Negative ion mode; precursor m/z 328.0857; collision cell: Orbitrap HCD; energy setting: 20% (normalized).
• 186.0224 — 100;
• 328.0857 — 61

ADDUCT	[M-H]-
CANDIDATE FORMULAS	C9H17ClF5N3O2 (+0.1 ppm), C17H16ClN3O2 (-0.4 ppm), C14H19NO6S (-1.0 ppm), C13H17FN3O4P (-3.3 ppm), C7H16F5N5O2S (-4.6 ppm); 27 CHNOPSFCl formulas within 5 ppm
FORMULA	C14H19NO6S
FRAGMENTS	186.0224 C7H8NO3S-
SMILES	COc1ccccc1S(=O)(=O)NCC1(C(=O)O)CCOCC1
